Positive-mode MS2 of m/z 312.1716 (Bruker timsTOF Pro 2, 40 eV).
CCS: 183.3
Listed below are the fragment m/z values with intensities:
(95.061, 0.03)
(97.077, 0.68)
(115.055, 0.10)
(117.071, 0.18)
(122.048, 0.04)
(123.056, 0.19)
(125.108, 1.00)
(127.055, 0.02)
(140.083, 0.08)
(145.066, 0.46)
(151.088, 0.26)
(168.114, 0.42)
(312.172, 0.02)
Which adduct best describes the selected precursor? [M+H]+
Neutral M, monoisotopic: 311.1634
Ion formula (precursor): C18H22N3O2+
Note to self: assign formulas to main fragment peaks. 168.114 C8H14N3O+; 151.088 C8H11N2O+; 145.066 C10H9O+; 125.108 C7H13N2+; 123.056 C6H7N2O+; 117.071 C9H9+; 115.055 C9H7+; 97.077 C5H9N2+
Fragment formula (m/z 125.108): C7H13N2+
Seeing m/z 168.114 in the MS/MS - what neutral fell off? C10H8O
MolecularFormula: C18H21N3O2
What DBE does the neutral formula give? 10
Substructure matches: amide; benzene ring; furan; pyrazole
Putative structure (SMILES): CCn1nc(C)c(C(=O)NC(C)c2cc3ccccc3o2)c1C
